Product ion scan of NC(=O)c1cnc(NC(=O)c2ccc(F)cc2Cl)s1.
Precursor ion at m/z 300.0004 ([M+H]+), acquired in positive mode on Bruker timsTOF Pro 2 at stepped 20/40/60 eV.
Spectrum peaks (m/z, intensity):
|peak_mz|Height|
|:---|:---|
|108.9844|0.08|
|128.9908|0.33|
|156.9867|1.00|
|300.0011|0.14|
